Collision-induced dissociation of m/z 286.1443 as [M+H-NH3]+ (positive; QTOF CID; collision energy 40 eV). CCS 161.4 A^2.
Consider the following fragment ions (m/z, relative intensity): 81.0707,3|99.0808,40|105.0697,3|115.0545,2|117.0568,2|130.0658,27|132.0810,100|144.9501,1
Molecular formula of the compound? C17H22N2O3
Structure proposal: CC1CC(C)C(C(=O)N2Cc3ccccc3CC2C(N)=O)O1
